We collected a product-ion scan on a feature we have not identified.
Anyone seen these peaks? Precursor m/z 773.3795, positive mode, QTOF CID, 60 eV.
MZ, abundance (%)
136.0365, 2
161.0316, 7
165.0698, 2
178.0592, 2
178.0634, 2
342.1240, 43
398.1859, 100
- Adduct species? [2M+Na]+
- Precursor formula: C40H52F2N6NaO6+
- What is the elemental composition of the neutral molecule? C20H26FN3O3
- Compute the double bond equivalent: 9
- Key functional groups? amide; benzene ring; aryl fluoride
- Inferred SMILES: CC(C)(C)c1noc(CCCC(=O)NC2CCCOc3cc(F)ccc32)n1
